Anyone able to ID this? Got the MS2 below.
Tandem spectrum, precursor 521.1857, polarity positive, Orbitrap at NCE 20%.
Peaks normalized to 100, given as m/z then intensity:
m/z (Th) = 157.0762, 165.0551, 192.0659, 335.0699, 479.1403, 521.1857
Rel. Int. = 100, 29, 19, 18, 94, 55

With [M+H]+ as the ion type, we get M = 521.1857 - 1.0073 = 520.1784.
230 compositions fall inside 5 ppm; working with C27H28N4O5S (+0.7 ppm; RDBE 16).
The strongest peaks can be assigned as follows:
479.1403 C24H23N4O5S+, loss of propene (C3H6)
335.0699 C15H15N2O5S+, loss of C12H14N2
165.0551 C9H9O3+, loss of C18H20N4O2S
157.0762 C10H9N2+, loss of C17H20N2O5S
These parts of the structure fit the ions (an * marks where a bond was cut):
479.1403 *OC(=O)COc1cccc(CN(Cc2ccc(-n3cccn3)cc2)S(=O)(=O)c2cccnc2)c1
335.0699 *CN(Cc1cccc(OCC(=O)O*)c1)S(=O)(=O)c1cccnc1
165.0551 *Cc1cccc(OCC(=O)O*)c1
157.0762 *Cc1ccc(-n2cccn2)cc1
The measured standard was Taprenepag isopropyl (C27H28N4O5S), SMILES CC(C)OC(=O)COc1cccc(CN(Cc2ccc(-n3cccn3)cc2)S(=O)(=O)c2cccnc2)c1.
